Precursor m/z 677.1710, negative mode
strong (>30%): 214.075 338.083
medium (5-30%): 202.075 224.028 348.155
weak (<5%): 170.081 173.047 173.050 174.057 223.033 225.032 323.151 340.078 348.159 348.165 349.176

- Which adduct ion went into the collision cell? [2M-H]-
- Molecular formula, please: C14H17N3O5S
- Proposed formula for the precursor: C28H33N6O10S2-
- Double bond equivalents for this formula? 8
- Best-matching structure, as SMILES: c1cc(C(=O)Nc2c(C)noc2C)cc(S(=O)(=O)N(C)OC)c1
- MS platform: Bruker timsTOF Pro 2
- Energy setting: stepped 20/40/60 eV
- Collision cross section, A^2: 246.1
